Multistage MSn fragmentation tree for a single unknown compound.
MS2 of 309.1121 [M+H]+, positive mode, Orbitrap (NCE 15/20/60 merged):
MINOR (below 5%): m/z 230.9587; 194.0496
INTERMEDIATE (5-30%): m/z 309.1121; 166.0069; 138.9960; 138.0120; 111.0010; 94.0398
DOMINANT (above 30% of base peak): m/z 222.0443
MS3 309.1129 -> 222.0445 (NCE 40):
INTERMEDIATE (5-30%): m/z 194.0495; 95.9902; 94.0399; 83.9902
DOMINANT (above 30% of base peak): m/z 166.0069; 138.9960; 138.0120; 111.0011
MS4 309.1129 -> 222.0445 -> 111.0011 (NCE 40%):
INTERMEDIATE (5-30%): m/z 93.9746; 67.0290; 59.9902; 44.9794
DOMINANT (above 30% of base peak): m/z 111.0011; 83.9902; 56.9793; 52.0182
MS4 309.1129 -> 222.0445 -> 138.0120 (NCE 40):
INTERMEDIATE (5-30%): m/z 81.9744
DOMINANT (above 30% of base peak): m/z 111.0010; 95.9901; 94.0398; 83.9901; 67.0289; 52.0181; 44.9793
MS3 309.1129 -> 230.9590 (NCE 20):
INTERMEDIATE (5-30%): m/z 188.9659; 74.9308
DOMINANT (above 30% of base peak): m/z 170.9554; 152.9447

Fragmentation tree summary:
C12H17N6O2S+ -(C4H9NO)-> C8H8N5OS+
{"formula": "C12H16N6O2S", "smiles": "CCn1nnc2c(SCC(=O)N3CCOCC3)ncnc21"}
